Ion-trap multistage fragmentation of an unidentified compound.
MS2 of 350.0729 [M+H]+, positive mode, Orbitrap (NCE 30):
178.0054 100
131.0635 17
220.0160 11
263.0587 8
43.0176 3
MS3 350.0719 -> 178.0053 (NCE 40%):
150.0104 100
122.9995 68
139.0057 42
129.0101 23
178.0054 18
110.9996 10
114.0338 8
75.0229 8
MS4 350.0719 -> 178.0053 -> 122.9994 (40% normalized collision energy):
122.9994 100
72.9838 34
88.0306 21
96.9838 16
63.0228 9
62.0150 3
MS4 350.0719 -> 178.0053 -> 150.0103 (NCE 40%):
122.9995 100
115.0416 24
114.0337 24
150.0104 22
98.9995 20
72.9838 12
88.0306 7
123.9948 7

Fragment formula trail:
C16H17ClN3O2S+ -(C7H12N2OS)-> C9H5ClNO+ -(C2HNO)-> C7H4Cl+
C16H17ClN3O2S+ -(C7H12N2OS)-> C9H5ClNO+ -(CO)-> C8H5ClN+
{"formula": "C16H16ClN3O2S", "smiles": "CCSC1=NCCN1C(=O)c1c(-c2ccccc2Cl)noc1C"}
